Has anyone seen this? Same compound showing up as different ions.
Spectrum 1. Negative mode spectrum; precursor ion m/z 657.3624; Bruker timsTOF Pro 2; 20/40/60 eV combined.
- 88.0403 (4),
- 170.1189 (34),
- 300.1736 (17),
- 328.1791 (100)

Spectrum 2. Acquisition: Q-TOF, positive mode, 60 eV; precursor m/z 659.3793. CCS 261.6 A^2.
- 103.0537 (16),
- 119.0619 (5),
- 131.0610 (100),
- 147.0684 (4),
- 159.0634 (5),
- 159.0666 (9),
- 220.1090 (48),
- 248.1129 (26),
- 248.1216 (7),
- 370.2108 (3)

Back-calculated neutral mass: 329.1848 from 657.3624 as [2M-H]-, 329.1860 from 659.3793 as [2M+H]+.
1. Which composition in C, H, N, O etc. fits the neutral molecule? C17H23N5O2
2. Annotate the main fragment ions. from the [2M-H]- precursor, 328.1791 C17H22N5O2-; 170.1189 C9H16NO2-; 88.0403 C3H6NO2-
3. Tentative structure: CC(OC1CCCCC1)C(=O)NCc1ccc(-c2nnn[nH]2)cc1
